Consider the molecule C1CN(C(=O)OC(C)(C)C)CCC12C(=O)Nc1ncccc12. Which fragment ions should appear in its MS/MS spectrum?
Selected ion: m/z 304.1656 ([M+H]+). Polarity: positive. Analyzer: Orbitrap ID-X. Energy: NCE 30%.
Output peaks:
248.103 [100] "C12H14N3O3+" / 204.113 [29] "C11H14N3O+" / 161.071 [9] "C9H9N2O+" / 304.165 [5] "C16H22N3O3+" / 230.093 [3] "C12H12N3O2+" / 120.044 [3] "C7H6NO+"
